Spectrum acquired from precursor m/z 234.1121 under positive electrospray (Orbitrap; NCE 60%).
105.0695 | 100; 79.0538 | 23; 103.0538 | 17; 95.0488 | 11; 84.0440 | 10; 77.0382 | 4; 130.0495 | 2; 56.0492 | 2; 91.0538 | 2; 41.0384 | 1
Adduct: [M+H]+
Formula: C13H15NO3
Fragments: 105.0695 C8H9+, 103.0538 C8H7+, 95.0488 C6H7O+, 84.0440 C4H6NO+, 79.0538 C6H7+, 77.0382 C6H5+
Smiles: CC(c1ccccc1)N1CC(C(=O)O)CC1=O
Name: 5-oxo-1-(1-phenylethyl)pyrrolidine-3-carboxylic acid
